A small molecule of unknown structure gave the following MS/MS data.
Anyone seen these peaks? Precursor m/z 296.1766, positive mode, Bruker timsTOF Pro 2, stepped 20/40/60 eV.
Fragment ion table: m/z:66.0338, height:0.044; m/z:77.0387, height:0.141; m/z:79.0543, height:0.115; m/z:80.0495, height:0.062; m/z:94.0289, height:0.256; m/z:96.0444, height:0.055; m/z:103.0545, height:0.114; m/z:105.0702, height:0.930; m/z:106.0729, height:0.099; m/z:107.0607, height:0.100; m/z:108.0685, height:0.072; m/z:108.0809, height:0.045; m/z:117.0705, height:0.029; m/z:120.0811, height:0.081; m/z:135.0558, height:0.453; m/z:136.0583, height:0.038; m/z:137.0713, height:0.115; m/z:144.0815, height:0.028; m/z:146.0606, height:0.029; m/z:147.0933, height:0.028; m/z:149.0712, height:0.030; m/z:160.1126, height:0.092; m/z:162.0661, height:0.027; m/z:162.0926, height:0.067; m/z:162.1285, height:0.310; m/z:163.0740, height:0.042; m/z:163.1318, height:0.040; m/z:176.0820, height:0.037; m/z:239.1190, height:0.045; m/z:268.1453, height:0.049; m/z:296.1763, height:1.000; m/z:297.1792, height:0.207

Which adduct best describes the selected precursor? [M+H]+
What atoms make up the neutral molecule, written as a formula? C18H21N3O
Identify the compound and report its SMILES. Cc1cccc(CN(C(=O)c2cnc(C)nc2C)C2CC2)c1
What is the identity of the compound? N-cyclopropyl-2,4-dimethyl-N-[(3-methylphenyl)methyl]pyrimidine-5-carboxamide
